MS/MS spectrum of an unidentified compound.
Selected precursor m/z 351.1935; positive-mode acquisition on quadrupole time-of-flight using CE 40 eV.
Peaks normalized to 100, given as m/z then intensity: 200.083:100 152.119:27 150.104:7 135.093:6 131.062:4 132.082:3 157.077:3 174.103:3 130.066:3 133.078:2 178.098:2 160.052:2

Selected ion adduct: [M+H]+. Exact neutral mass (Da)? 350.1855. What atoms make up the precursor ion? C19H23N6O+. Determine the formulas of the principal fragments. 200.083 C11H10N3O+; 152.119 C8H14N3+; 150.104 C8H12N3+. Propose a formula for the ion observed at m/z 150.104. C8H12N3+. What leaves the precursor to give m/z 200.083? C8H13N3. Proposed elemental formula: C19H22N6O. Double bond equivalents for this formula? 12. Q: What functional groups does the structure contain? urea, benzene ring, piperidine, pyrazole. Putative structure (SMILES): n1c(NC(=O)N2CCC(c3ccn[nH]3)CC2)cc(C)n1-c1ccccc1. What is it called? N-(5-methyl-1-phenyl-1H-pyrazol-3-yl)-4-(1H-pyrazol-5-yl)piperidine-1-carboxamide.
